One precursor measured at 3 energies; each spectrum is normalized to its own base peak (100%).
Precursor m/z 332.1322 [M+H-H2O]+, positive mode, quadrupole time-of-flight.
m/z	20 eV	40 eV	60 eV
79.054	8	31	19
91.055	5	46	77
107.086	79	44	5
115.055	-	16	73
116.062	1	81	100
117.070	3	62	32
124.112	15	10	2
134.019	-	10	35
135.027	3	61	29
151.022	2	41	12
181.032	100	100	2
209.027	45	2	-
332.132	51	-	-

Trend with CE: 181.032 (C9H9O2S+) dominant early, 116.062 (C9H8+) dominant late.
1. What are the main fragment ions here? 209.027 C10H9O3S+; 181.032 C9H9O2S+; 151.022 C8H7OS+; 135.027 C8H7S+; 134.019 C8H6S+; 124.112 C8H14N+; 117.070 C9H9+; 116.062 C9H8+
2. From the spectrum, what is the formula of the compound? C18H23NO4S
3. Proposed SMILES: O=C(NCC1(C2(O)CCC2)CC1)C1CCS(=O)(=O)c2ccccc21
